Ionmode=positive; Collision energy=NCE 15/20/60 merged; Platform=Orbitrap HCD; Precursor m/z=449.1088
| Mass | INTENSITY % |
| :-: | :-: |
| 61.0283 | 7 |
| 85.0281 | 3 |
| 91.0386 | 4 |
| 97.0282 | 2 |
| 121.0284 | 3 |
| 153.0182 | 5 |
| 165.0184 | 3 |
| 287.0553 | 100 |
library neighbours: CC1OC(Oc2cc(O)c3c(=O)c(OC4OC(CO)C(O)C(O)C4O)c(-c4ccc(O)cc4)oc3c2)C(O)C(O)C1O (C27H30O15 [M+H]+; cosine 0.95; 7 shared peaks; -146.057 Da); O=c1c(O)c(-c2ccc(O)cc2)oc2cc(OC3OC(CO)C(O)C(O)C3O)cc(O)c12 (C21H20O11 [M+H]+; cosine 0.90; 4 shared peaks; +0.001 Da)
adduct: [M+H]+
candidate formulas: C18H12F4N8O2 (-0.9 ppm), C21H20O11 (+2.1 ppm), C14H24Cl2F2N6O2S (-2.5 ppm), C27H22Cl2O2 (+4.1 ppm), C31H16N2S (-4.2 ppm); 170 CHNOPSFCl formulas within 5 ppm
formula: C21H20O11
diagnostic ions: 153.0182 = flavonoid A-ring RDA ion (1,3A+)
class: Flavonoids / Flavonoid glycosides
groups: phenol, alcohol, glycoside, benzene ring
smiles: O=c1c(OC2OC(CO)C(O)C(O)C2O)c(-c2ccc(O)cc2)oc2cc(O)cc(O)c12
reported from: Camellia sinensis, Phaseolus vulgaris, Ginkgo biloba, Humulus lupulus, among others
